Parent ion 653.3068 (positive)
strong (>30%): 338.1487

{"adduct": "[2M+Na]+", "formula": "C17H21N3O3", "instrument": "Bruker timsTOF Pro 2", "collision_energy": "60 eV", "ccs": "265.0"}
